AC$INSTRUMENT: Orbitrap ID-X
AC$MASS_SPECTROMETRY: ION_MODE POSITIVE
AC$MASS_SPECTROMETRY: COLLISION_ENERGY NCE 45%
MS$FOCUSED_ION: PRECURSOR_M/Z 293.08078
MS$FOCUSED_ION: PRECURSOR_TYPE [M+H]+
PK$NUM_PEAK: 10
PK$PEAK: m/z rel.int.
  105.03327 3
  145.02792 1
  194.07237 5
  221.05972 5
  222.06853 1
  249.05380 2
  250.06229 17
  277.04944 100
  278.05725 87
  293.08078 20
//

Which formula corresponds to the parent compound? C18H12O4
Annotated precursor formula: C18H13O4+
double_bond_equivalents: 13
Natural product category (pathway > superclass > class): Shikimates and Phenylpropanoids > Flavonoids > Flavonols
functional_groups: methoxy; benzene ring; furan
Identify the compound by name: Karanjin
Suggested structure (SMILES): COc1c(-c2ccccc2)oc2c(ccc3occc32)c1=O
Known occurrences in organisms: Pongamia pinnata, Lonchocarpus heptaphyllus, among others
